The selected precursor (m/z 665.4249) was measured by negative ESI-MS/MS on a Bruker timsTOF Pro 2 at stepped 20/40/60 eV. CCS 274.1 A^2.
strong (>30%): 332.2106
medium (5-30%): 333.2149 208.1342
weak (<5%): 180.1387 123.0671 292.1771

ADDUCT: [2M-H]-
FORMULA: C17H27N5O2
SMILES: CC(C)(C)C(=O)NC1CCC(C(=O)Nc2nncn2C2CC2)CC1
